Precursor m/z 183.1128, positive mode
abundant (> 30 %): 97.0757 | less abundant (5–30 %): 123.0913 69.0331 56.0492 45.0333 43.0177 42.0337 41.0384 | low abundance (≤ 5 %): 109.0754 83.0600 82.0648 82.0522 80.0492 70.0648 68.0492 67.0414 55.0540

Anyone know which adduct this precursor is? [M+H]+
Elemental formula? C9H14N2O2
Annotate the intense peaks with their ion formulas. 123.0913 C7H11N2+, 97.0757 C5H9N2+, 69.0331 C4H5O+, 45.0333 C2H5O+, 43.0177 C2H3O+
Functional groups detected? carboxylic acid, pyrazole
Suggested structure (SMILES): Cc1cc(C)n(C(C)CC(=O)O)n1
Molecule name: 3-(3,5-dimethyl-1H-pyrazol-1-yl)butanoic acid
Instrument: Orbitrap ID-X
Energy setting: NCE 60
